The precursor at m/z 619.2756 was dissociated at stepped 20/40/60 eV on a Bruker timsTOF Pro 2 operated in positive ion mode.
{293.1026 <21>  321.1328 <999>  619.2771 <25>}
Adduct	[2M+Na]+
Formula	C16H18N4O2
Fragments	321.1328 C16H18N4NaO2+
Smiles	O=C(NC1CCCc2cccnc21)c1cnn2c1OCCC2
